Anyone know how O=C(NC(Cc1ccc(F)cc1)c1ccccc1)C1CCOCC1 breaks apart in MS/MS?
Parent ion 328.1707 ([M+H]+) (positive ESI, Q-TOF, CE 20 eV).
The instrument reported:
199.0924 100
130.0868 17
113.0600 9
328.1710 5
85.0651 4
CCS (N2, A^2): 176.4
